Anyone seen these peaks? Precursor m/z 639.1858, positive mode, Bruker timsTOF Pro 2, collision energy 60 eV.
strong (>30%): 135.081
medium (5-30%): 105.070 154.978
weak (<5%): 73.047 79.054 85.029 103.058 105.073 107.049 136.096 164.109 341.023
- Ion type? [2M+H]+
- Neutral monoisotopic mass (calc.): 319.0878
- What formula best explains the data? C16H17NO4S
- Note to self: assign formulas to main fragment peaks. 154.978 C6H3O3S+, 135.081 C9H11O+, 105.070 C8H9+
- Suggested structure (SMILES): COc1ccccc1CCN(C)C(=O)c1ccc(C(=O)O)s1
